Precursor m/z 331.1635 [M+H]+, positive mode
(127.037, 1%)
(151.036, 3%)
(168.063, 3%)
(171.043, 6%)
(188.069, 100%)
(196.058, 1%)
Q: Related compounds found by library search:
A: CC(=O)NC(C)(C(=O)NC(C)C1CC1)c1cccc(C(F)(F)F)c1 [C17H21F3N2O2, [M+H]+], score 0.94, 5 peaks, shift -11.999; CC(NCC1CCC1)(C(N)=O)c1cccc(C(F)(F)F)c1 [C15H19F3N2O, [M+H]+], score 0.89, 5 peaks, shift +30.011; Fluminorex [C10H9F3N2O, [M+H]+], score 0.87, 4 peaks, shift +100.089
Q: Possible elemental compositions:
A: C16H21F3N2O2 (+2.2 ppm), C19H20F2N2O (+5.6 ppm), C18H28ClFS (-6.7 ppm), C15H27N2O2PS (+9.5 ppm), C14H29F2O2PS (-9.6 ppm); 44 CHNOPSFCl formulas within 10 ppm
Q: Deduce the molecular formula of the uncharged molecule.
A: C16H21F3N2O2
Q: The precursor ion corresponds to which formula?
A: C16H22F3N2O2+
Q: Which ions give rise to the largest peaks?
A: 188.069 C9H9F3N+; 171.043 C9H6F3+
Q: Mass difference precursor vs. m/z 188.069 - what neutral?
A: C7H13NO2
Q: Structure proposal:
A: CC(=O)NC(C)(C(=O)NCC(C)C)c1cccc(C(F)(F)F)c1
Q: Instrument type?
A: Bruker timsTOF Pro 2
Q: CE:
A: 60 eV
Q: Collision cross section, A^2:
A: 173.7
